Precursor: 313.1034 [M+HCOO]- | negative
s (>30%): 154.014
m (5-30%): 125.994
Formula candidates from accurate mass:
C13H17FN2OS (+2.4 ppm), C11H19F2O3P (+4.5 ppm), C8H12N8O3 (+7.3 ppm), C8H20N4O2S2 (+9.1 ppm); 24 CHNOPSFCl formulas within 10 ppm
From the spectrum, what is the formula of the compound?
C13H17FN2OS
Major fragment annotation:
154.014 C7H5FNS-, 125.994 C6H3FS-
Key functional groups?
amide; aniline nitrogen; thioether; benzene ring; aryl fluoride
Structure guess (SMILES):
CSc1ccc(NCC(=O)NCC2CC2)cc1F
Instrument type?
Bruker timsTOF Pro 2
CE:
60 eV
CCS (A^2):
170.7
